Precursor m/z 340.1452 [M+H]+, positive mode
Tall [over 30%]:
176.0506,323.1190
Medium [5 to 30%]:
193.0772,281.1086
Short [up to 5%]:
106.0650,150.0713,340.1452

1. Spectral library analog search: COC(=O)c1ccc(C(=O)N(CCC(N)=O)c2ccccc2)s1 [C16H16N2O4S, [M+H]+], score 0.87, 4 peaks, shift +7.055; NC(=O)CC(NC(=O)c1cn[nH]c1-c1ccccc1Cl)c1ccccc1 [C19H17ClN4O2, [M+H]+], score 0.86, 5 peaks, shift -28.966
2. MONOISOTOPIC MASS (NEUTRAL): 339.1383
3. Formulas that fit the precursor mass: C12H26N3O4PS (-0.7 ppm), C19H18FN3O2 (-1.1 ppm), C12H23F5NO2P (-2.2 ppm), C21H22ClNO (-3.2 ppm), C8H20F3N5O6 (+4.0 ppm); 27 CHNOPSFCl formulas within 5 ppm
4. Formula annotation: C19H18FN3O2
5. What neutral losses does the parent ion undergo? H3N (ammonia) to 323.1190
6. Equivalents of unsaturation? 12
7. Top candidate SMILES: Cn1cc(C(=O)NC(CC(N)=O)c2ccccc2)c2cc(F)ccc21
8. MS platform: Orbitrap ID-X
9. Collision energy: NCE 15%
